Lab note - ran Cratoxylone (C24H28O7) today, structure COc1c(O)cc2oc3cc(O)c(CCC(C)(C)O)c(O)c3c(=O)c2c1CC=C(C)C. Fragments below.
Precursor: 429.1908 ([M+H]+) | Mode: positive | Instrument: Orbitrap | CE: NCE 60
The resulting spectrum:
243.0652 / 59 | 256.0365 / 48 | 271.0602 / 350 | 272.0681 / 239 |
277.0863 / 73 | 282.0525 / 54 | 284.0318 / 536 | 285.0394 / 140 |
293.0446 / 101 | 297.0394 / 330 | 299.0551 / 999 | 305.0811 / 44 |
307.0603 / 257 | 311.0551 / 126 | 319.0964 / 59 | 322.0835 / 251 |
323.0906 / 34 | 325.0707 / 184 | 337.1070 / 309 | 355.1173 / 324
